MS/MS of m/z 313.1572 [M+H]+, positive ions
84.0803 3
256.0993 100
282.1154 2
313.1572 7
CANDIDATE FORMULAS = C16H17FN6 (+0.2 ppm), C15H24N2O3S (-2.7 ppm), C12H26Cl2N4O (+5.0 ppm); 19 CHNOPSFCl formulas within 5 ppm
FORMULA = C16H17FN6
FRAGMENTS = 256.0993 C13H11FN5+; 84.0803 C5H10N+
GROUPS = tertiary amine, nitrile, benzene ring, piperazine, pyrimidine, aryl fluoride
SMILES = CN1CCN(c2nc(N)c(C#N)c(-c3ccc(F)cc3)n2)CC1
INSTRUMENT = Orbitrap ID-X
COLLISION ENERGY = 30% (normalized)
